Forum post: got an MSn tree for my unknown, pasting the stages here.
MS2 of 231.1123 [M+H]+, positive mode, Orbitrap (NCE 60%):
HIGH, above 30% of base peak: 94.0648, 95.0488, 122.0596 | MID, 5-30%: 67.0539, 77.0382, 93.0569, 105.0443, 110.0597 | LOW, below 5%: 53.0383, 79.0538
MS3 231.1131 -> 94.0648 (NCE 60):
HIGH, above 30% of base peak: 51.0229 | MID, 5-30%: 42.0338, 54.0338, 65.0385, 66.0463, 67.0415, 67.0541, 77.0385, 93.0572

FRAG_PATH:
C13H15N2O2+ -(C7H7NO2)-> C6H8N+
Formula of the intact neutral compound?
C13H14N2O2
Into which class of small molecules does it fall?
Benzenoids > Benzene and substituted derivatives > Diphenylmethanes
Predicted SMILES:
Nc1ccc(O)c(Cc2cc(N)ccc2O)c1
Name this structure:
2,2'-Methylenebis(4-aminophenol)
